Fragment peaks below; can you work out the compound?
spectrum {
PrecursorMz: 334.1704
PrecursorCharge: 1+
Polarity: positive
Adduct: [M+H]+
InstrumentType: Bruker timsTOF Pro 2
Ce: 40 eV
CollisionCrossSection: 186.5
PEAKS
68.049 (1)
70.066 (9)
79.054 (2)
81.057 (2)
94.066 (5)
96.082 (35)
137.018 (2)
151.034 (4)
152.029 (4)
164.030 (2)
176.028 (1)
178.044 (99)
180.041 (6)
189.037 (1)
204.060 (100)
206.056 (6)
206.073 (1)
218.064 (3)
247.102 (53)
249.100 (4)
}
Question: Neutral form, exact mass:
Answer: 333.1623
Question: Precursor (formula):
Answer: C16H24N5OS+
Question: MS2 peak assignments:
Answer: 247.102 C12H15N4S+; 204.060 C10H10N3S+; 178.044 C8H8N3S+; 96.082 C6H10N+; 70.066 C4H8N+
Question: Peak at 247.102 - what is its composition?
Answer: C12H15N4S+
Question: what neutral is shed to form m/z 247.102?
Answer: C4H9NO
Question: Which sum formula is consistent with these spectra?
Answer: C16H23N5OS
Question: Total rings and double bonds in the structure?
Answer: 8
Question: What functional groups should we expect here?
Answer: amide; tertiary amine; pyridine; piperazine; thiazole
Question: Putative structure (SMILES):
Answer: c12cccnc1sc(N1CCN(C(C)C(=O)NC(C)C)CC1)n2
